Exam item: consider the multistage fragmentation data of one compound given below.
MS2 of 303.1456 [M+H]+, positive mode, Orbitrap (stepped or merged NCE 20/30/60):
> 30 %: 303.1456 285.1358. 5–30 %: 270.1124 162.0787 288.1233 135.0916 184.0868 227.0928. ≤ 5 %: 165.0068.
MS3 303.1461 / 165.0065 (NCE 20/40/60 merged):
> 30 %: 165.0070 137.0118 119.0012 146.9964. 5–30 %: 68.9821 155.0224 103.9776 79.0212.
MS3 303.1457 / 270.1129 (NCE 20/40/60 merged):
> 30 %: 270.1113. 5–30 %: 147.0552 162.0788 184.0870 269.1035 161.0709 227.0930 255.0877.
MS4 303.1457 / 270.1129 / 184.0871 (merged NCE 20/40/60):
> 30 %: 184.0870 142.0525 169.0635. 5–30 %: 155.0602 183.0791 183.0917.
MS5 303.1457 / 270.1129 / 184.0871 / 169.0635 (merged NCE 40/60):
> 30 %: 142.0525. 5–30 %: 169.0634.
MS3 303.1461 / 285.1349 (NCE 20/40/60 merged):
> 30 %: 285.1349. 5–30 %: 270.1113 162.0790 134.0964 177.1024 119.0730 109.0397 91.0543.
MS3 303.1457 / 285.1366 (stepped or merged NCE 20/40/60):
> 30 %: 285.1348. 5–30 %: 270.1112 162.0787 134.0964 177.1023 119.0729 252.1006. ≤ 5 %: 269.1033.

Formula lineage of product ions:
C15H19N4O3+, minus CH5O gives C14H14N4O2+, minus C3H4NO2 gives C11H10N3+, minus CH3 gives C10H7N3+
C15H19N4O3+, minus H2O gives C15H17N4O2+
C15H19N4O3+, minus H2O gives C15H17N4O2+
{"formula": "C15H18N4O3", "smiles": "Cc1c(NC(=O)c2c(C(=O)O)cnn2C)cccc1N(C)C"}
